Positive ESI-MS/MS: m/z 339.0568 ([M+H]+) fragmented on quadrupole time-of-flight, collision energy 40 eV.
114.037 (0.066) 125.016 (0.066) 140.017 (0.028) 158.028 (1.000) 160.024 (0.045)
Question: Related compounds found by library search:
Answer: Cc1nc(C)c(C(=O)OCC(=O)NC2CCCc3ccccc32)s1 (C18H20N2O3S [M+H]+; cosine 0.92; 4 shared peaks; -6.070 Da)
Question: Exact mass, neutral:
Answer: 338.0492
Question: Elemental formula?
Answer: C15H15ClN2O3S
Question: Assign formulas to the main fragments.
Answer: 158.028 C6H8NO2S+, 125.016 C7H6Cl+, 114.037 C5H8NS+
Question: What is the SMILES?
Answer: Cc1nc(C)c(C(=O)OCC(=O)NCc2ccccc2Cl)s1
